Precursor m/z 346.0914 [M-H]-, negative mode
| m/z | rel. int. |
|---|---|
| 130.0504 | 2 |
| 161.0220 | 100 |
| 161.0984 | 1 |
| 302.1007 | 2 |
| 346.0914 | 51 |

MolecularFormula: C15H16F3NO5
Can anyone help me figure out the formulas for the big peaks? 161.0220 C7H4F3O-
Which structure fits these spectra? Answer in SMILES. CC(Oc1ccccc1C(F)(F)F)C(=O)N1CCOC(C(=O)O)C1
Proper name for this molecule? 4-{2-[2-(trifluoromethyl)phenoxy]propanoyl}morpholine-2-carboxylic acid
MS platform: Bruker timsTOF Pro 2
Energy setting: 20 eV
Collision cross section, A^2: 172.5
